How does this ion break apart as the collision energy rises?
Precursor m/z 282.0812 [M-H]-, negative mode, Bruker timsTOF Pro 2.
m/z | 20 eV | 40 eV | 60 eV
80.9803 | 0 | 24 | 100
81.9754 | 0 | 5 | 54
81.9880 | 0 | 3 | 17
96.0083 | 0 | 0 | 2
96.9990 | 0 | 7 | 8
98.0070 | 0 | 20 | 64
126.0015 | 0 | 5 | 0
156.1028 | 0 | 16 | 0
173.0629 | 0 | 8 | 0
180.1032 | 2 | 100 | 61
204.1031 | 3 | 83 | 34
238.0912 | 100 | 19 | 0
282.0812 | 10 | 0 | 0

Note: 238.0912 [C12H16NO2S-] is the top peak at low CE, replaced by 80.9803 [C4HS-] once the energy is high.
1. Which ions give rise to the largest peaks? 238.0912 C12H16NO2S-, 156.1028 C8H14NO2-, 98.0070 C4H4NS-, 81.9880 C4H2S-, 80.9803 C4HS-
2. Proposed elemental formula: C13H17NO4S
3. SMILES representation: CC(C)C1CCOC1C(=O)Nc1cc(C(=O)O)cs1
